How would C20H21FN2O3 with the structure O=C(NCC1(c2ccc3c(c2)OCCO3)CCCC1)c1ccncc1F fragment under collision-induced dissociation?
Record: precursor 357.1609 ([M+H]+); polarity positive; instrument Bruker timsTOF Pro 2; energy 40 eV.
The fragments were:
{[67.055,2], [81.070,6], [97.033,13], [98.041,74], [124.020,7], [125.028,11], [135.056,4], [141.046,50], [149.060,100], [155.062,30], [203.107,72], [357.161,11]}
CCS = 191.4
